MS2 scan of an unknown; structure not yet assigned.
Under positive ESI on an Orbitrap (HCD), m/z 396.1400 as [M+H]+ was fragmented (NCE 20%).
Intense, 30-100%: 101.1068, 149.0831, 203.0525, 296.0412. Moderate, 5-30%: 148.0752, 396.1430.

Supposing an [M+H]+ ion, M works out to 396.1400 - 1.0073 = 395.1327 Da.
A 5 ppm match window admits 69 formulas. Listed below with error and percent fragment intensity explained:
C14H21F3N5O3P -1.7 ppm, 100%
C15H21ClF3N5O2 -2.2 ppm, 100%
C10H27ClN5O7P -2.4 ppm, 91%
C18H25N3O3S2 -2.6 ppm, 100%
Candidate C18H25N3O3S2 preferred (-2.6 ppm, RDBE 8); candidates such as C14H21F3N5O3P achieve the same coverage only with more heteroatom kinds.
So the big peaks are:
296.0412 C13H14NO3S2+, loss of C5H12N2
149.0831 C9H11NO+, loss of C9H15N2O2S2
148.0752 C9H10NO+, loss of C9H16N2O2S2
101.1068 C5H13N2+, loss of C13H13NO3S2
Fragmentation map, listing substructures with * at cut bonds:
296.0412 *C(CNS(=O)(=O)c1cccs1)c1ccc(OC)cc1
149.0831 *NCC(*)c1ccc(OC)cc1
148.0752 *NCC(*)c1ccc(OC)cc1
101.1068 *N1CCN(C)CC1
The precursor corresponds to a C18H25N3O3S2 species with structure COc1ccc(C(CNS(=O)(=O)c2cccs2)N2CCN(C)CC2)cc1.
